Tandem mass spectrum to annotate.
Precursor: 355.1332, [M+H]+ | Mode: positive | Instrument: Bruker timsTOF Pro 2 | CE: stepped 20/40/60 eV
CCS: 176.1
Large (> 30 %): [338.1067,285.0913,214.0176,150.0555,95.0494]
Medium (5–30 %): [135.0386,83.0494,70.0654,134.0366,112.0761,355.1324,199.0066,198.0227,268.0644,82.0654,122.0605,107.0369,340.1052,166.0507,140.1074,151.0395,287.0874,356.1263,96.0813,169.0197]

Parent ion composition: C16H23N2O5S+
State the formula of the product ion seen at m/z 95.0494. C6H7O+
From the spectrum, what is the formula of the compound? C16H22N2O5S
Give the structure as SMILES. COc1ccc(S(=O)(=O)N(CC2CCOC2)C2CC2)cc1C(N)=O
